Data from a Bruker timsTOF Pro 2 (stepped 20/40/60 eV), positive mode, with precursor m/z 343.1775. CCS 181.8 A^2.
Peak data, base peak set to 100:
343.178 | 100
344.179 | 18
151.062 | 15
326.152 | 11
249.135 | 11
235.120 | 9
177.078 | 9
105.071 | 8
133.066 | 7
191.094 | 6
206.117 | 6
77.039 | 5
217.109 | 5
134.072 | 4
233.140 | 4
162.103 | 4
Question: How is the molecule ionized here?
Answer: [M+H]+
Question: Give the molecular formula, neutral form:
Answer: C18H22N4O3
Question: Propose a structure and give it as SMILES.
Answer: O=C(N)c1ccc(N2CC(COc3ccccc3)OC(C)(C)C2)nn1
